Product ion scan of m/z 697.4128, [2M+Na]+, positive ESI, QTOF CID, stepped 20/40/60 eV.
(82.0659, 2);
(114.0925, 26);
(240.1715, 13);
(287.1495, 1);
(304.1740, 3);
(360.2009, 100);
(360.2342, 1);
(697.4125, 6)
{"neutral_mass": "337.2114", "formula": "C16H27N5O3", "fragments": "360.2009 C16H27N5NaO3+; 114.0925 C6H12NO+", "smiles": "CCc1nc(CN2CCN(C(=O)C3CC(OC)CN3C)CC2)no1"}
